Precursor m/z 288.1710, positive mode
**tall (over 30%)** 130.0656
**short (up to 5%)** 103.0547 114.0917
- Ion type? [M+H]+
- Anyone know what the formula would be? C16H21N3O2
- Which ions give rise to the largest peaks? 130.0656 C9H8N+; 114.0917 C6H12NO+
- SMILES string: COCC1(C(N)=O)CCCN1Cc1cccc2[nH]ccc12
- Instrument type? Bruker timsTOF Pro 2
- Which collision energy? 40 eV
- CCS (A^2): 164.4
